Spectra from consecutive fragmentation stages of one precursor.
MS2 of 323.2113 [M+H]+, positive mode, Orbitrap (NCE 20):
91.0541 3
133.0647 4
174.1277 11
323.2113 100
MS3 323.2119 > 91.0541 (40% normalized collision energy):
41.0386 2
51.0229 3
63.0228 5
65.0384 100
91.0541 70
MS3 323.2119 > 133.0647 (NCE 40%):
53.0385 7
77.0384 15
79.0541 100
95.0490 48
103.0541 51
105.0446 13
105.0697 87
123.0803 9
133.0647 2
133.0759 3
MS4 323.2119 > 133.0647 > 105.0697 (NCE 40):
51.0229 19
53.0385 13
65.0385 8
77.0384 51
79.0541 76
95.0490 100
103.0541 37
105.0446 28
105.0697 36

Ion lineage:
C21H27N2O+ -(C14H20N2O)-> C7H7+
C21H27N2O+ -(C12H18N2)-> C9H9O+ -(CO)-> C8H9+
Formula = C21H26N2O
Smiles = Cc1cc(C)cc(C(=O)NC2CCN(Cc3ccccc3)CC2)c1
